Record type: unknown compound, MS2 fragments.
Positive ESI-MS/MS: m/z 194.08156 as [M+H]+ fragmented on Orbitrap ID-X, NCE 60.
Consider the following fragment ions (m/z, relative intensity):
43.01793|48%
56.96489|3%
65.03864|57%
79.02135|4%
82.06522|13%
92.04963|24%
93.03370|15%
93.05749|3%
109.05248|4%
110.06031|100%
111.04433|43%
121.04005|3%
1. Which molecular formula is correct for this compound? C10H11NO3
2. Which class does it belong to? Phenol esters
3. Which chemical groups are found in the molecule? ester; amide; benzene ring
4. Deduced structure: CC(=O)Nc1ccc(OC(C)=O)cc1
5. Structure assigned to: Diacetamate
